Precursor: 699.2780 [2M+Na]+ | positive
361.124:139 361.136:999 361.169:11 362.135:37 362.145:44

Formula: C14H21F3N2O4
Instrument: Bruker timsTOF Pro 2
Collision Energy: 20 eV
Ccs: 234.1
